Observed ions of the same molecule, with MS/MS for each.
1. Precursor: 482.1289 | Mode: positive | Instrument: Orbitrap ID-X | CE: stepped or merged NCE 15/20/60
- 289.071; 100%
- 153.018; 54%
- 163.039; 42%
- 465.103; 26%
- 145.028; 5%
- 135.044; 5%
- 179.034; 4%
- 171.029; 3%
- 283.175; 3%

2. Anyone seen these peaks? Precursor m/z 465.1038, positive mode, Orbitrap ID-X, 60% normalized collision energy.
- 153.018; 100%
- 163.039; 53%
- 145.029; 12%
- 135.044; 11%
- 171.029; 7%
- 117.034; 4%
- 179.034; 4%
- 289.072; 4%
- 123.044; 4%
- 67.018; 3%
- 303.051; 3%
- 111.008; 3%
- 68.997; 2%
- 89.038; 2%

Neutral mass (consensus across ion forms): 464.0951 from 482.1289 as [M+NH4]+, 464.0965 from 465.1038 as [M+H]+
FORMULA	C21H20O12
FRAGMENTS	from the [M+NH4]+ precursor, 465.103 C21H21O12+; 289.071 C15H13O6+; 163.039 C9H7O3+; 153.018 C7H5O4+; 145.028 C9H5O2+
NP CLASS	Shikimates and Phenylpropanoids > Flavonoids > Flavanones
SMILES	O=C1CC(c2ccc(O)c(O)c2)Oc2cc(OC3OC(C(=O)O)C(O)C(O)C3O)cc(O)c21
NAME	Eriodictyol 7-O-glucuronide
